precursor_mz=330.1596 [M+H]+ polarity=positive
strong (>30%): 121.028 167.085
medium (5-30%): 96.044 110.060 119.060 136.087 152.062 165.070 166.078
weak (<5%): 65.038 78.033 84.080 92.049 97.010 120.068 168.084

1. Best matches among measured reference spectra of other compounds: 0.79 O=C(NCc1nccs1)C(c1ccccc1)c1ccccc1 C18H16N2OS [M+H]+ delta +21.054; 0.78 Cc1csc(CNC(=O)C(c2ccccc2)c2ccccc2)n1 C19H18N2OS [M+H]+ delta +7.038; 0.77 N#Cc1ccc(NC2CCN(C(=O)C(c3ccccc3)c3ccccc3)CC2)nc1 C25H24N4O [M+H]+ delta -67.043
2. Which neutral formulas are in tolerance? C21H19N3O (-1.5 ppm), C11H25FN3O5P (+2.2 ppm), C15H24ClF4N (-3.1 ppm), C10H21F2N5O5 (+3.8 ppm); 20 CHNOPSFCl formulas within 5 ppm
3. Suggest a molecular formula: C21H19N3O
4. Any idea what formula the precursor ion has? C21H20N3O+
5. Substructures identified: amide; benzene ring; pyridine
6. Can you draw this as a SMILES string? CC(=NNC(=O)C(c1ccccc1)c1ccccc1)c1ccccn1
7. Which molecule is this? 2,2-diphenyl-N'-[1-(2-pyridinyl)ethylidene]acetohydrazide
8. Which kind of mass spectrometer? Orbitrap ID-X
9. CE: NCE 60%
